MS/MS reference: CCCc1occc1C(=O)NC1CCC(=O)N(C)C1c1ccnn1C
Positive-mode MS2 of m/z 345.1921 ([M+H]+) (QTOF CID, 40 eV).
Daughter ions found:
# Strong
137.060 [C8H9O2+]
# Medium
81.071 [C6H9+], 91.055 [C7H7+], 109.029 [C6H5O2+], 109.067 [C7H9O+]
# Weak
79.055 [C6H7+], 96.069 [C5H8N2+], 119.050 [C8H7O+]
Ion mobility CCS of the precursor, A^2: 184.7
